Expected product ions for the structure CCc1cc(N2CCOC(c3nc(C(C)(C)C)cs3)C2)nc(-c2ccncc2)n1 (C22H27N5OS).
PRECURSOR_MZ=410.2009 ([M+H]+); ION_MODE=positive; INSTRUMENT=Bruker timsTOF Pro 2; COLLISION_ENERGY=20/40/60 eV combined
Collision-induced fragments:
410.202  100 C22H28N5OS+; 227.130  41 C13H15N4+; 255.124  13 C14H15N4O+; 394.170  11 C21H24N5OS+; 227.093  11 C12H11N4O+; 269.140  10 C15H17N4O+; 213.114  7 C12H13N4+; 184.085  4; 166.069  3 C9H12NS+; 200.115  2
105.045  2 C6H5N2+
CCS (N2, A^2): 207.9
